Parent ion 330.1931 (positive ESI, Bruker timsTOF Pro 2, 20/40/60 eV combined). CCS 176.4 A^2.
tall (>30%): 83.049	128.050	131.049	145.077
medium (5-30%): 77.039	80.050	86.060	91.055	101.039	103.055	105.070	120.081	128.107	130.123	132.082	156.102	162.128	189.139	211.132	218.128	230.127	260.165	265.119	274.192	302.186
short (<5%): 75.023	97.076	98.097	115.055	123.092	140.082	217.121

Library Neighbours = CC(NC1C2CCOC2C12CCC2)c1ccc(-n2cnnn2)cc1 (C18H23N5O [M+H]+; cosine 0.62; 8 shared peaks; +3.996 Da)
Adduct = [M+H]+
Formula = C17H23N5O2
Precursor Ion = C17H24N5O2+
Fragments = 131.049 C9H7O+, 128.107 C7H14NO+, 105.070 C8H9+, 86.060 C4H8NO+, 83.049 C5H7O+
Diagnostic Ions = 77.039 = phenyl
Smiles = CCN(CC1CCOC1)C(=O)C(Cc1ccccc1)n1cnnn1
Name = N-ethyl-N-[(oxolan-3-yl)methyl]-3-phenyl-2-(1H-1,2,3,4-tetrazol-1-yl)propanamide
